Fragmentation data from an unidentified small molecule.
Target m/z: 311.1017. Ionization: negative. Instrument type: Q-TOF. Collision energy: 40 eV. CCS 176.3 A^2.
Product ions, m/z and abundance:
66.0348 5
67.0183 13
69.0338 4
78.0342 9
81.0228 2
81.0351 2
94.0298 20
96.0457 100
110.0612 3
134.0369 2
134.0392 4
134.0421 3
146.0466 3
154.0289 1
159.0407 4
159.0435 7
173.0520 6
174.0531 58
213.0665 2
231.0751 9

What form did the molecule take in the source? [M-H]-. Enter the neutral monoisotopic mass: 312.1086. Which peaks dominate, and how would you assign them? 174.0531 C8H7F3N-; 96.0457 C5H6NO-; 94.0298 C5H4NO-. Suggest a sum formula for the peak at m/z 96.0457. C5H6NO-. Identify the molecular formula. C15H15F3N2O2. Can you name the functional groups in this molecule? amide, aniline nitrogen, benzene ring, furan, trifluoromethyl. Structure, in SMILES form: O=C(CNc1cccc(CC(F)(F)F)c1)NCc1ccco1.
